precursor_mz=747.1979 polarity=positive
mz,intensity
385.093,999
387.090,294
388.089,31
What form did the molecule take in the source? [2M+Na]+
Uncharged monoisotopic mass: 362.1033
Which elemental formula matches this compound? C18H19ClN2O4
MS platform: Bruker timsTOF Pro 2
Energy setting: stepped 20/40/60 eV
Collision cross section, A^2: 256.3
